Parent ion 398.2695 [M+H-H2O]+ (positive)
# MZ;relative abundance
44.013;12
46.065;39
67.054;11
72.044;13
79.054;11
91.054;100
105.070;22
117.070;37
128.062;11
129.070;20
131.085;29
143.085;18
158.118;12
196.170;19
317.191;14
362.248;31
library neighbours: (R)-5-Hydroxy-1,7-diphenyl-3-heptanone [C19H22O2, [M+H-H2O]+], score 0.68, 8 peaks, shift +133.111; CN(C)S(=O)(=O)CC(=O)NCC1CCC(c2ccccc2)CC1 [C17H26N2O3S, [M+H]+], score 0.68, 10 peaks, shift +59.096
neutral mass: 415.2723
formula: C25H37NO4
class: Fatty Acyls / Eicosanoids
name: Bimatoprost
smiles: CCNC(=O)CCCC=CCC1C(O)CC(O)C1C=CC(O)CCc1ccccc1
instrument: Orbitrap ID-X
collision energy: stepped or merged NCE 15/20/60
